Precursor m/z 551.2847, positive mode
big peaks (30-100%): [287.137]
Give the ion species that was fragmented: [2M+Na]+
Monoisotopic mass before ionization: 264.1474
Proposed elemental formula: C14H20N2O3
Double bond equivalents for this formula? 6
Instrument: Bruker timsTOF Pro 2
Which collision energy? 40 eV
Collision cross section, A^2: 222.7
